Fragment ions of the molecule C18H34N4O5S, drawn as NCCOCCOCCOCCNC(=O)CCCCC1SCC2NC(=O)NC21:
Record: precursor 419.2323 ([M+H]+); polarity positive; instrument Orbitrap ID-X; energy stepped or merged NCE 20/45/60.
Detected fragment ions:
> 44.0495:16.5 C2H6N+
> 45.0335:2.1 C2H5O+
> 61.0395:2.8 CH5N2O+
> 70.0650:3.3 C4H8N+
> 88.0756:6.3 C4H10NO+
> 97.0395:3.5 C4H5N2O+
> 123.0262:10.9 C7H7S+
> 149.0419:2.2 C9H9S+
> 150.1125:8.4 C6H16NO3+
> 166.0686:22.1 C9H12NS+
> 167.0526:2.6 C9H11OS+
> 193.1549:9.2 C8H21N2O3+
> 199.0902:2.4 C9H15N2OS+
> 209.0747:6.7 C10H13N2OS+
> 210.0952:2.8 C11H16NOS+
> 226.1013:27.8 C10H16N3OS+
> 227.0853:58.7
> 270.1276:100.0 C12H20N3O2S+
> 419.2323:49.2 C18H35N4O5S+
